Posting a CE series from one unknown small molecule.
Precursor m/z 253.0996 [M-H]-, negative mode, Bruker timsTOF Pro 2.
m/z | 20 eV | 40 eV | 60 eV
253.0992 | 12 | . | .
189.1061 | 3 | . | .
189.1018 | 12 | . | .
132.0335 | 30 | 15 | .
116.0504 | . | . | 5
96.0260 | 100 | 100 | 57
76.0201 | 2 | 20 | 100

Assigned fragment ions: 189.1018 C11H13N2O-, 132.0335 C7H4N2O-, 96.0260 C5H3FN-
Suggest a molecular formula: C12H15FN2O3
SMILES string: CCC(C)C(NC(=O)c1ccncc1F)C(=O)O
Proposed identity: (2S,3S)-2-[(3-fluoropyridin-4-yl)formamido]-3-methylpentanoic acid
